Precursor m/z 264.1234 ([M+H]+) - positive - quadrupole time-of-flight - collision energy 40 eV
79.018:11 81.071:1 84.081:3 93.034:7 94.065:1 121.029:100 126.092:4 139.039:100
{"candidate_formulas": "C7H17N7O2S (-1.2 ppm), C14H17NO4 (+1.4 ppm), C12H22FNS2 (-6.3 ppm); 14 CHNOPSFCl formulas within 10 ppm", "formula": "C14H17NO4", "fragments": "139.039 C7H7O3+; 121.029 C7H5O2+; 79.018 C5H3O+", "smiles": "Cc1oc(CNC(=O)CC2C=CCC2)cc1C(=O)O", "name": "5-{[2-(cyclopent-2-en-1-yl)acetamido]methyl}-2-methylfuran-3-carboxylic acid"}
